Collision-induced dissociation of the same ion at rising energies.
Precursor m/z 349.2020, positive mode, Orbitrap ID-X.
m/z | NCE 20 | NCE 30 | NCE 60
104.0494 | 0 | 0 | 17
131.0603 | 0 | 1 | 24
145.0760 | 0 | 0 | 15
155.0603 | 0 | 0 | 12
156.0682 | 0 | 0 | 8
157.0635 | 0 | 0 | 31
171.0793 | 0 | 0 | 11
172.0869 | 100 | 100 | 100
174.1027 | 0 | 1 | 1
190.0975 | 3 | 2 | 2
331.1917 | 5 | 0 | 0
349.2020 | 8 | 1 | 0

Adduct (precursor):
[M+H]+
Which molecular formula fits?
C21H24N4O
Canonical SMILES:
Cn1cc(CNCC2(O)CCCc3ccccc32)c(-c2ccncc2)n1
